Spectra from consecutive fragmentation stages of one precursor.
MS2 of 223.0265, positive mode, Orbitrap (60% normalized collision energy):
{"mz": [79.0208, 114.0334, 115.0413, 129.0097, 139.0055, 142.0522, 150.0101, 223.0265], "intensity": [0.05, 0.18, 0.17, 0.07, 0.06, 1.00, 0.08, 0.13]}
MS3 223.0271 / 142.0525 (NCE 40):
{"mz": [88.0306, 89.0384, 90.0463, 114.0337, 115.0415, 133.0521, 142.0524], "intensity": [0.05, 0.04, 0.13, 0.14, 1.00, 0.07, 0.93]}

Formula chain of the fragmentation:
C10H8ClN2O2+, minus CH2ClO2 gives C9H6N2+
{"adduct": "[M+H]+", "formula": "C10H7ClN2O2", "smiles": "O=C(O)c1ccn(-c2cccc(Cl)c2)n1"}
